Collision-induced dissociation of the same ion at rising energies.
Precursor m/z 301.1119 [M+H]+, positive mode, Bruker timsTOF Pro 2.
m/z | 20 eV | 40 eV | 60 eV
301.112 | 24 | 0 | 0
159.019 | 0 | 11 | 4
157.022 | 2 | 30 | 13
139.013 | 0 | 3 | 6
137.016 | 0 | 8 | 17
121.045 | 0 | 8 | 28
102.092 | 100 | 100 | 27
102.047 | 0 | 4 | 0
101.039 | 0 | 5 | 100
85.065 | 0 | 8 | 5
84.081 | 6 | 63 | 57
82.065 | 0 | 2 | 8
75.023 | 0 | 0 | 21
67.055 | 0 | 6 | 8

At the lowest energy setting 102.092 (C5H12NO+) is the base peak; at the highest, 101.039 (C8H5+) is.
Formula	C14H18ClFN2O2
Name	(2R)-N-[1-(2-chloro-6-fluorophenyl)ethyl]-2-(hydroxymethyl)pyrrolidine-1-carboxamide
Smiles	CC(NC(=O)N1CCCC1CO)c1c(F)cccc1Cl
